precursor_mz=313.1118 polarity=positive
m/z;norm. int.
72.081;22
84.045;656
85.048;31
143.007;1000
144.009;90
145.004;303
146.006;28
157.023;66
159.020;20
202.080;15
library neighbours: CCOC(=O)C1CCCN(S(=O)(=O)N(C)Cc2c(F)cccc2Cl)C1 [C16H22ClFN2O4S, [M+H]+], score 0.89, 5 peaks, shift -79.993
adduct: [M+H]+
neutral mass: 312.1041
formula: C15H18ClFN2O2
precursor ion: C15H19ClFN2O2+
smiles: CC(C)(CNC(=O)C1CCC(=O)N1)c1c(F)cccc1Cl
instrument: Bruker timsTOF Pro 2
collision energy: 40 eV
ccs: 169.6
